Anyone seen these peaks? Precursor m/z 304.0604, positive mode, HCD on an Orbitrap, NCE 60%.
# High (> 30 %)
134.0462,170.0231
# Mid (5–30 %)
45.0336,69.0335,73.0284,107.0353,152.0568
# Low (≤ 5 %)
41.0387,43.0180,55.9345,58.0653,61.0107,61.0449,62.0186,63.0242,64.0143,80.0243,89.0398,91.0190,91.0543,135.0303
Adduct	[M+H]+
Formula	C10H11ClFN5O3
Smiles	Nc1nc(Cl)nc2c1ncn2C1OC(CO)C(O)C1F
Name	Clofarabine
